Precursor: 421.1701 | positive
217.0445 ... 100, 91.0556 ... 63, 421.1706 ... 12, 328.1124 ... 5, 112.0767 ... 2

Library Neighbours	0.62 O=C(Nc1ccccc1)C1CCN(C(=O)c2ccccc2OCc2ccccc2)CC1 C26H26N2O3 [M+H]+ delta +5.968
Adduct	[M+H]+
Formula	C23H24N4O2S
Rdbe	14
Smiles	O=C(N=c1sccn1Cc1ccccc1)C1CCN(C(=O)Nc2ccccc2)CC1
Instrument	Bruker timsTOF Pro 2
Collision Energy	stepped 20/40/60 eV
Ccs	187.7
